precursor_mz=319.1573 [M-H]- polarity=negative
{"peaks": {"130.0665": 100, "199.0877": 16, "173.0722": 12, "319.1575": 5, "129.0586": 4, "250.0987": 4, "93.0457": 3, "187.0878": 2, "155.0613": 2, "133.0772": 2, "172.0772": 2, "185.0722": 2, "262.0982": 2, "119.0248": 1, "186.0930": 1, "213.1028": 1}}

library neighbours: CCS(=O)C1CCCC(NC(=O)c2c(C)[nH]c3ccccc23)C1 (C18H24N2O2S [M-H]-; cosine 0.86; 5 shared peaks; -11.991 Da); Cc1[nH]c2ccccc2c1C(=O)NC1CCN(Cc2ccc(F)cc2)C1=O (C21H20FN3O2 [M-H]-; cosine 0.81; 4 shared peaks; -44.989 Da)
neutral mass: 320.1637
formula: C19H20N4O
precursor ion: C19H19N4O-
groups: amide, benzene ring, indole, piperidine
smiles: Cc1ccc2cc(C(=O)N3CCC(c4ccnnc4)CC3)[nH]c2c1
instrument: Bruker timsTOF Pro 2
collision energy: 40 eV
ccs: 186.9
